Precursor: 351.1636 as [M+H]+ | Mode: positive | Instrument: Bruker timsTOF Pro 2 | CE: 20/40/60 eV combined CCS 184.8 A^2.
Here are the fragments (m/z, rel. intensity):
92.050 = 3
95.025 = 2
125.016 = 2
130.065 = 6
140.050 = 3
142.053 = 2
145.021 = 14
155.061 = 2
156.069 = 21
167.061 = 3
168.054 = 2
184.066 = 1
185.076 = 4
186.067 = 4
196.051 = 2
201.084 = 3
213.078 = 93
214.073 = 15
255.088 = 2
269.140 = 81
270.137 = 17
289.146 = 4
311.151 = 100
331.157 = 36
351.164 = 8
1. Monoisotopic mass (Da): 350.1554
2. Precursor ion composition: C17H21F2N4O2+
3. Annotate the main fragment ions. 331.157 C17H20FN4O2+, 311.151 C17H19N4O2+, 213.078 C11H9N4O+
4. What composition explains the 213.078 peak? C11H9N4O+
5. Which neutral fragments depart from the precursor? FH (hydrogen fluoride) to 331.157
6. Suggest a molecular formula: C17H20F2N4O2
7. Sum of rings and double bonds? 9
8. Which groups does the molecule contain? amide, benzene ring, pyrazole
9. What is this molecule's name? 4-(difluoromethyl)-N-(3-acetamidophenyl)-1-(2-methylpropyl)-1H-pyrazole-3-carboxamide
10. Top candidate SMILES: CC(=O)Nc1cccc(NC(=O)c2nn(CC(C)C)cc2C(F)F)c1
